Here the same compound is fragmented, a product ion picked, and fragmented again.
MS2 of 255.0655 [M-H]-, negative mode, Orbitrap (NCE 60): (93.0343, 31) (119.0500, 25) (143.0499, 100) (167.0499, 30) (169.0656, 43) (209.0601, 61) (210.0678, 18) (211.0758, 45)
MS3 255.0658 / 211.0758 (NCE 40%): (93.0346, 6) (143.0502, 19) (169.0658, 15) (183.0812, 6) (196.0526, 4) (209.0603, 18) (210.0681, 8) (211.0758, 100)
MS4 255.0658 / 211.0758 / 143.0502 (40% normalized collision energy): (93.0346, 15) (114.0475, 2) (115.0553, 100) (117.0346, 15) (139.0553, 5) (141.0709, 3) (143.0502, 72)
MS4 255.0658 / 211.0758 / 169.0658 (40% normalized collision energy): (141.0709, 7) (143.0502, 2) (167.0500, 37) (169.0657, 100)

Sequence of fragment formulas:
C15H11O4-, minus CO2 gives C14H11O2-, minus C2H2O gives C12H9O-
formula: C15H12O4
np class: Shikimates and Phenylpropanoids / Coumarins / Isocoumarins
name: Hydrangenol
smiles: O=C1OC(c2ccc(O)cc2)Cc2cccc(O)c21
main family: Hydrangeaceae
